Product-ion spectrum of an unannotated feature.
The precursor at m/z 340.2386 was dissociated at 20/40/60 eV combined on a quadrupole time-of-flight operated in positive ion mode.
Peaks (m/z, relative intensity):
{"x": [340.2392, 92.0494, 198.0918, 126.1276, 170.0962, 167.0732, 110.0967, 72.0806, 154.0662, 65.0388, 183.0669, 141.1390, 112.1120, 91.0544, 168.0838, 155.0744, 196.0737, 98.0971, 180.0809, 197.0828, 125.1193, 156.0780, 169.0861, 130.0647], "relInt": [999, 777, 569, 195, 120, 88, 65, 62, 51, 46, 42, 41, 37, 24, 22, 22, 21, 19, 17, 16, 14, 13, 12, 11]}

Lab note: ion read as [M+H]+, so M = 340.2386 - 1.0073 = 339.2313 Da.
Note: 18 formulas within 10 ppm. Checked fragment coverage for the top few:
C21H29N3O +0.8 ppm, 98%
C18H30FN3O2 -2.6 ppm, 61%
C19H34NO2P -4.1 ppm, 54%
C14H26FN9 +5.3 ppm, 87%
C18H33N3OS -9.2 ppm, 57%
Fragment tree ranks C21H29N3O first (+0.8 ppm, RDBE 9).
Working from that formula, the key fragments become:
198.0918 C13H12NO+, loss of C8H18N2
170.0962 C12H12N+, loss of C9H18N2O
167.0732 C12H9N+, loss of C9H21N2O
154.0662 C11H8N+, loss of C10H22N2O
126.1276 C8H16N+, loss of C13H14N2O
110.0967 C7H12N+, loss of C14H18N2O
92.0494 C6H6N+, loss of C15H24N2O
72.0806 C4H10N+, loss of C17H20N2O
65.0388 C5H5+, loss of C16H25N3O
Fragmentation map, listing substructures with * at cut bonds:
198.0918 *Cc1ccccc1OCc1cccnc1
126.1276 *CC1CCCN(CC)C1
110.0967 *C1CCCN(CC)C1
92.0494 *Cc1cccnc1
Pretty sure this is [(1-ethylpiperidin-3-yl)methyl]({2-[(pyridin-3-yl)methoxy]phenyl}methyl)amine, C21H29N3O, SMILES c1cccc(CNCC2CCCN(CC)C2)c1OCc1cccnc1.
